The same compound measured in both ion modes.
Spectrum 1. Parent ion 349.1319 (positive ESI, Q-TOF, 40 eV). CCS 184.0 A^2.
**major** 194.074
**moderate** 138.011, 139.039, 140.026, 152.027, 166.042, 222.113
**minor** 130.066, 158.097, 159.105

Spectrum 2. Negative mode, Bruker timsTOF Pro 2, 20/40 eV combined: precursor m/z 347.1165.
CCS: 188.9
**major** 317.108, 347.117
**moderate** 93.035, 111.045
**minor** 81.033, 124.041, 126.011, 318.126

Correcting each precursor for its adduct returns 348.1246 from 349.1319 as [M+H]+, 348.1238 from 347.1165 as [M-H]-.
State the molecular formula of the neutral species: C18H21ClN2O3
Which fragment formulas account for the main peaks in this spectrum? from the [M-H]- precursor, 317.108 C17H18ClN2O2-, 111.045 C6H7O2-, 93.035 C6H5O-
What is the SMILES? OCc1cc(C)c(C(=O)NC2CCCN(c3ccccc3Cl)C2)o1
